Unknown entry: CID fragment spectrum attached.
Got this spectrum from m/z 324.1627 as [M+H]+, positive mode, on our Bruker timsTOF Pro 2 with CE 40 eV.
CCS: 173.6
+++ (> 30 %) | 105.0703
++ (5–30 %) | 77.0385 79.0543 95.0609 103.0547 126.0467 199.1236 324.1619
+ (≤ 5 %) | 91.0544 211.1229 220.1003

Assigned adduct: [M+H]+. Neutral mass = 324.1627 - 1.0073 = 323.1554 Da.
Against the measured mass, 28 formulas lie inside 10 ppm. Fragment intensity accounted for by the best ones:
C15H19F2N5O -1.1 ppm, 100%
C18H18FN5 +2.5 ppm, 100%
C15H22FN5S -8.0 ppm, 100%
Equal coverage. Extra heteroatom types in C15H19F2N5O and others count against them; C18H18FN5 stands (+2.5 ppm, RDBE 12).
Which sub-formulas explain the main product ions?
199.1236 C13H15N2+, loss of C5H4FN3
126.0467 C5H5FN3+, loss of C13H14N2
105.0703 C8H9+, loss of C10H10FN5
103.0547 C8H7+, loss of C10H12FN5
95.0609 C5H7N2+, loss of C13H12FN3
79.0543 C6H7+, loss of C12H12FN5
77.0385 C6H5+, loss of C12H14FN5; phenyl
Pieces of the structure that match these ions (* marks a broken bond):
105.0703 *CCc1ccccc1
103.0547 *CCc1ccccc1
79.0543 *c1ccccc1
77.0385 *c1ccccc1
Pretty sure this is Fc1cnc(N2CCc3c(ncn3CCc3ccccc3)C2)nc1 - formula checks out as C18H18FN5.
